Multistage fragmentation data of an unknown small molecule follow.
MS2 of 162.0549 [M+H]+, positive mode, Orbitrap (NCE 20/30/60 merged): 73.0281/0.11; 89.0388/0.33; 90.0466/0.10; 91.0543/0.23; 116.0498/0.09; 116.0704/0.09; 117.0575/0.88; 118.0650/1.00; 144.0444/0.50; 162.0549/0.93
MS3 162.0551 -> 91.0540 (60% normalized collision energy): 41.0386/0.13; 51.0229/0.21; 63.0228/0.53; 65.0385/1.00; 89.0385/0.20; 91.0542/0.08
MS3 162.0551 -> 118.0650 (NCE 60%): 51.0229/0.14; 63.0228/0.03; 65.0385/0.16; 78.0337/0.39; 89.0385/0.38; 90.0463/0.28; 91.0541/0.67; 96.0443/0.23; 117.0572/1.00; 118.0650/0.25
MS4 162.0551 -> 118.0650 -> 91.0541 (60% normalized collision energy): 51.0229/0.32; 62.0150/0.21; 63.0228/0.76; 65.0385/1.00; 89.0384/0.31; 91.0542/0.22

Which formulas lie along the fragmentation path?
C9H8NO2+ -(CO2)-> C8H8N+ -(CHN)-> C7H7+
Empirical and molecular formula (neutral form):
C9H7NO2
SMILES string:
O=C(O)c1ccn2ccccc12
Common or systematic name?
Indolizine-1-carboxylic acid
